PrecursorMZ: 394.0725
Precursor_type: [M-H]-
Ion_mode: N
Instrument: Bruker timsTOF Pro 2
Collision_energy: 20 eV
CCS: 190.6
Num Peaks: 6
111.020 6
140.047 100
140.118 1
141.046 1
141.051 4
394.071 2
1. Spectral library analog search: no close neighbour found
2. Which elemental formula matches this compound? C16H15ClFN5O4
3. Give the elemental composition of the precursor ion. C16H14ClFN5O4-
4. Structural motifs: lactam, imide, urea, benzene ring, aryl fluoride, aryl chloride
5. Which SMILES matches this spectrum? O=C1NC(=O)C2(CN(C(=O)NC3CC(=O)N(c4ccc(Cl)c(F)c4)C3)C2)N1
